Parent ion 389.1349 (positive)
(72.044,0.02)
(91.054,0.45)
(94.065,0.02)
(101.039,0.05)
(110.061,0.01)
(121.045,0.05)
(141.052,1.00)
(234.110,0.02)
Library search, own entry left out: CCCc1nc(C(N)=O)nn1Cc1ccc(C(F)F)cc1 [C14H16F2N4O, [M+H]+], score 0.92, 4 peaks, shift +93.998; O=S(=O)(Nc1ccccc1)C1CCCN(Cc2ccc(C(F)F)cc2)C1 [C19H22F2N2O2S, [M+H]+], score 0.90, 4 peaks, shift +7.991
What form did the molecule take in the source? [M+H]+
Predicted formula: C17H22F2N2O4S
What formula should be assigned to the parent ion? C17H23F2N2O4S+
What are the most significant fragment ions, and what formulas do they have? 141.052 C8H7F2+; 121.045 C8H6F+; 101.039 C8H5+; 91.054 C7H7+
Key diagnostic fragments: 91.054 = benzyl/tropylium
Calc. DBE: 7
What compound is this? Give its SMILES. C(F)(F)c1ccc(CS(=O)(=O)N2C(C(=O)N(C)C)CC3OCCC32)cc1
Instrument: Bruker timsTOF Pro 2
Which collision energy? 60 eV
Collision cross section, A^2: 176.9
